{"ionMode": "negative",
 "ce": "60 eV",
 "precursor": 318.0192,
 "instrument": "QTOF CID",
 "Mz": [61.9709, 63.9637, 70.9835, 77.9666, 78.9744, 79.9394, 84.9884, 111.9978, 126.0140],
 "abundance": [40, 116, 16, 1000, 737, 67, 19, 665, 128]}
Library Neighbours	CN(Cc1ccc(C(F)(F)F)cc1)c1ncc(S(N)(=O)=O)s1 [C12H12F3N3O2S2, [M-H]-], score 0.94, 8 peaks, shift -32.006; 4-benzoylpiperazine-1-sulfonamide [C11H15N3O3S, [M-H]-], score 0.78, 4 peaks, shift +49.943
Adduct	[M-H]-
Formula	C11H11F2N3O2S2
Smiles	CN(Cc1ccc(F)c(F)c1)c1ncc(S(N)(=O)=O)s1
